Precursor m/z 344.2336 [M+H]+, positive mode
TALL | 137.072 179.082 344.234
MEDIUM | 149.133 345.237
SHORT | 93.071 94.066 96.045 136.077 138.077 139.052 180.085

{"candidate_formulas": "C20H29N3O2 (+1.0 ppm), C15H32F3N3S (-1.7 ppm), C17H30FN3O3 (-2.3 ppm), C17H33ClF3N (+2.8 ppm), C15H29F4N3O (+4.8 ppm); 20 CHNOPSFCl formulas within 10 ppm", "formula": "C20H29N3O2", "fragments": "179.082 C9H11N2O2+; 149.133 C11H17+; 137.072 C7H9N2O+", "rdbe": "8", "smiles": "Cc1nc(=O)[nH]c(C)c1CCC(=O)NCC1C2CC3CC(C2)CC1C3", "instrument": "Bruker timsTOF Pro 2", "collision_energy": "20/40/60 eV combined", "ccs": "189.7"}
